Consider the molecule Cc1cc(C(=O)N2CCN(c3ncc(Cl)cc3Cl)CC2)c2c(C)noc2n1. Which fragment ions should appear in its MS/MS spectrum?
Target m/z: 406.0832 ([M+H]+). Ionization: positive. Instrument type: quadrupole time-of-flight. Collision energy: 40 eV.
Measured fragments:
abundant [>30%]: 159.056 [C9H7N2O+] 177.067 [C9H9N2O2+] 203.082 [C11H11N2O2+] 213.066 218.093 [C11H12N3O2+]
less abundant [5-30%]: 191.083 204.081 213.994 [C8H6Cl2N3+]
Ion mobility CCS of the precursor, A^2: 198.6
